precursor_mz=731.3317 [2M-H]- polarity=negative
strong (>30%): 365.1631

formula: C20H22N4O3
fragments: 365.1631 C20H21N4O3-
instrument: Bruker timsTOF Pro 2
collision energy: 20 eV
ccs: 257.5
